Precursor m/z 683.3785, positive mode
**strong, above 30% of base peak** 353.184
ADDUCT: [2M+Na]+
FORMULA: C19H26N2O3
FRAGMENTS: 353.184 C19H26N2NaO3+
INSTRUMENT: Bruker timsTOF Pro 2
COLLISION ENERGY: 40 eV
CCS: 258.6
